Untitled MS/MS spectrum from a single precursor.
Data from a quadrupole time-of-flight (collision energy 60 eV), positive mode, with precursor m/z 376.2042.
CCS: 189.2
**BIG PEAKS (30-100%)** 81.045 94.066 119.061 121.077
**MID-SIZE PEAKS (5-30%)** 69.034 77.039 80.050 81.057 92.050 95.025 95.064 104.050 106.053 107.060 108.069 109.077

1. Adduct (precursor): [M+H]+
2. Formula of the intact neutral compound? C20H26FN3O3
3. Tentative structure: c1ccc(OC(C)CNC(=O)C2CCOC2c2ccnn2C(C)C)c(F)c1
